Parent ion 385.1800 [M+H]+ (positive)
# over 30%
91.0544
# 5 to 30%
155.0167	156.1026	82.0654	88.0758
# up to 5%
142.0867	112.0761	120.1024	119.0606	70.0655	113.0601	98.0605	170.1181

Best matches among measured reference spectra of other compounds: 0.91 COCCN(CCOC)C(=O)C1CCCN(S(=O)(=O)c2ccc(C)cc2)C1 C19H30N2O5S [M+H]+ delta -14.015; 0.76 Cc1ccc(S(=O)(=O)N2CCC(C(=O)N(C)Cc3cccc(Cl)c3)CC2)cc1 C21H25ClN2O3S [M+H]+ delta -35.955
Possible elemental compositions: C18H28N2O5S (+2.2 ppm), C21H25ClN4O (+2.7 ppm), C12H26F5N4O2P (+3.6 ppm); 87 CHNOPSFCl formulas within 10 ppm
Neutral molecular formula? C18H28N2O5S
Count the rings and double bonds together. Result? 6
Structural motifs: amide; alcohol; methoxy; sulfonamide; benzene ring; piperidine
Compound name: N-(2-hydroxyethyl)-N-(2-methoxyethyl)-1-(4-methylbenzenesulfonyl)piperidine-4-carboxamide
Canonical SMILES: c1cc(C)ccc1S(=O)(=O)N1CCC(C(=O)N(CCO)CCOC)CC1
Instrument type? Bruker timsTOF Pro 2
CE: 60 eV
Collision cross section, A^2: 188.9
